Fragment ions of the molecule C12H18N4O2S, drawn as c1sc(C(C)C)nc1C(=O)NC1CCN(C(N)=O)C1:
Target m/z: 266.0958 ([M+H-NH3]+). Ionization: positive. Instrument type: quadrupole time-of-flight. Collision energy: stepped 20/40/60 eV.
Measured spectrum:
m/z=83.9907, rel=17, ann=C3H2NS+
m/z=111.0013, rel=18, ann=C4H3N2S+
m/z=126.0377, rel=6, ann=C6H8NS+
m/z=137.0173, rel=5, ann=C6H5N2S+
m/z=138.0253, rel=10, ann=C6H6N2S+
m/z=153.0490, rel=77, ann=C7H9N2S+
m/z=154.0324, rel=47, ann=C7H8NOS+
m/z=155.0407, rel=10, ann=C7H9NOS+
m/z=266.0966, rel=100, ann=C12H16N3O2S+
CCS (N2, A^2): 159.1
